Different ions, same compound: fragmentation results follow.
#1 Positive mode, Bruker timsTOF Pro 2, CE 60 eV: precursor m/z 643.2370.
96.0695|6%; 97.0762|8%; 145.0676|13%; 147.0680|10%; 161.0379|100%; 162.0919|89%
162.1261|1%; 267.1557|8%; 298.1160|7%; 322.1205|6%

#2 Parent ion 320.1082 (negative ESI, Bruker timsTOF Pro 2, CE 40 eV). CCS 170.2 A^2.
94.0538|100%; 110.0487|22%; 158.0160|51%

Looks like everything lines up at 321.1149 from 643.2370 as [2M+H]+; 321.1155 from 320.1082 as [M-H]- neutral.
- Formula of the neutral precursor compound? C15H19N3O3S
- Which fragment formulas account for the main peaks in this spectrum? from the [2M+H]+ precursor, 162.0919 C10H12NO+, 161.0379 C5H9N2O2S+, 97.0762 C5H9N2+, 96.0695 C5H8N2+
- Structure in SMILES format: Cc1ccc2c(c1)OC(C)CN2S(=O)(=O)c1c(C)n[nH]c1C
